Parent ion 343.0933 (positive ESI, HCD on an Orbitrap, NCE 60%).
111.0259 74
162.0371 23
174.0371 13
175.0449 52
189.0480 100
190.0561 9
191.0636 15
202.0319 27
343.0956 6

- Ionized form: [M+H]+
- Formula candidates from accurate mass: C18H18N2OS2 (-0.1 ppm), C10H19F4O6P (+1.4 ppm), C7H18ClF3N6O2S (+2.2 ppm), C16H19ClO6 (-2.9 ppm), C12H16Cl2N8 (-4.3 ppm); 52 CHNOPSFCl formulas within 5 ppm
- Identify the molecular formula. C18H18N2OS2
- Fragment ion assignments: 189.0480 C10H9N2S+; 175.0449 C10H9NS+; 111.0259 C6H7S+
- Count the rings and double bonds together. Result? 11
- Proposed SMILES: Cc1ccsc1CCC(=O)NCc1ccnc(-c2ccsc2)c1
